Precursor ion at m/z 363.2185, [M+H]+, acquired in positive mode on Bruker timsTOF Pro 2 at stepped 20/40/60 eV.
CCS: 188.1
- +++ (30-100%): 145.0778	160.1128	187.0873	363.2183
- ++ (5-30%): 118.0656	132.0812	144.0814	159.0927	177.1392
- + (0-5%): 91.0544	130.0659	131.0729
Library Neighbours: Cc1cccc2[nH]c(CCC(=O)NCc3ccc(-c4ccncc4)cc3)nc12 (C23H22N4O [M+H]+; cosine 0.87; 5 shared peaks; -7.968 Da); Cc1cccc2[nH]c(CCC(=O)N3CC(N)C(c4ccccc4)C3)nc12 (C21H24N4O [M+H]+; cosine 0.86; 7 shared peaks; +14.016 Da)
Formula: C22H26N4O
Fragments: 187.0873 C11H11N2O+, 160.1128 C11H14N+, 159.0927 C10H11N2+, 145.0778 C9H9N2+, 132.0812 C9H10N+
Smiles: Cc1cccc2[nH]c(CCC(=O)NCC3CCN(C)c4ccccc43)nc12
Name: N-[(1-methyl-1,2,3,4-tetrahydroquinolin-4-yl)methyl]-3-(4-methyl-1H-1,3-benzodiazol-2-yl)propanamide
